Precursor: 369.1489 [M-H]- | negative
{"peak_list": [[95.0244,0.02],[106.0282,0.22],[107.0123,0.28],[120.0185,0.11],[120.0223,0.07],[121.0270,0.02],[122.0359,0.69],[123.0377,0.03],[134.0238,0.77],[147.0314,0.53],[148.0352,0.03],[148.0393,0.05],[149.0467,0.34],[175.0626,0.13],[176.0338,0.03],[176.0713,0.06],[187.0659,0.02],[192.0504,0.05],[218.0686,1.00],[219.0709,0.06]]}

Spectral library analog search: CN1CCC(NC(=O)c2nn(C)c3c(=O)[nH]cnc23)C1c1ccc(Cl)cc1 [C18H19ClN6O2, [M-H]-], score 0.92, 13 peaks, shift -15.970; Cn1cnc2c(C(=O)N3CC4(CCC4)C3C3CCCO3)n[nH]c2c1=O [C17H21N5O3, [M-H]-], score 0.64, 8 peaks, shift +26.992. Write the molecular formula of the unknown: C18H19FN6O2. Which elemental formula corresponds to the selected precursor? C18H18FN6O2-. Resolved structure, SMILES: CN1CCC(NC(=O)c2nn(C)c3c(=O)[nH]cnc23)C1c1ccc(F)cc1. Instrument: Bruker timsTOF Pro 2. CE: 60 eV. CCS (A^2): 192.4.
